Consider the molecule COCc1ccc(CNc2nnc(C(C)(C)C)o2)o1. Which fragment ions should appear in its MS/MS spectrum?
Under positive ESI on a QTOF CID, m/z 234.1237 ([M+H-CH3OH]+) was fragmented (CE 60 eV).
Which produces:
|M/Z|RelativeIntensity (%)|label|
|:---|:---|:---|
|78.0339|10|C5H4N+|
|79.0182|14|C5H3O+|
|80.0497|100|C5H6N+|
|81.0337|52|C5H5O+|
|108.0443|17|C6H6NO+|
|110.0609|2|C6H8NO+|
|136.0403|2||
CCS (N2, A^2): 154.6
